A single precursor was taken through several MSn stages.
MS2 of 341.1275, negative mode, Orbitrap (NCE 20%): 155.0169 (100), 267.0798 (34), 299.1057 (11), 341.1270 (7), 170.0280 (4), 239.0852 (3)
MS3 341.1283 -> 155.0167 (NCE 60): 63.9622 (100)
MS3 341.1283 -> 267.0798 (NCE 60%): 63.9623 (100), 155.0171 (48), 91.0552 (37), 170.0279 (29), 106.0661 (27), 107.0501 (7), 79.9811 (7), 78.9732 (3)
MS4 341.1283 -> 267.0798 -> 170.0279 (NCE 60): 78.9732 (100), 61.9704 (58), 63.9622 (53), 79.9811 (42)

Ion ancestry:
C14H21N4O4S- -(C7H14N4O2)-> C7H7O2S-
1. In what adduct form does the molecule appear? [M-H]-
2. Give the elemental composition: C14H22N4O4S
3. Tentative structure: COC(=O)C(CCCN=C(N)N)NS(=O)(=O)c1ccc(C)cc1
4. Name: Tame
